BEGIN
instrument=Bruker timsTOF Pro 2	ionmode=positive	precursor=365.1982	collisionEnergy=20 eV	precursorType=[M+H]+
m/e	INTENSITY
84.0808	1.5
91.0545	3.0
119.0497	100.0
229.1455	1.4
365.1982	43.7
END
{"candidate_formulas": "C18H33FO2S2 (+0.9 ppm), C21H24N4O2 (+2.7 ppm), C17H29FO7 (+3.3 ppm), C11H28N10S2 (-8.4 ppm); 47 CHNOPSFCl formulas within 10 ppm", "formula": "C21H24N4O2", "fragments": "119.0497 C8H7O+", "smiles": "Cc1ccc(C(=O)N2CCC(NC(=O)c3cnc(C4CC4)nc3)CC2)cc1", "name": "2-cyclopropyl-N-[1-(4-methylbenzoyl)piperidin-4-yl]pyrimidine-5-carboxamide"}
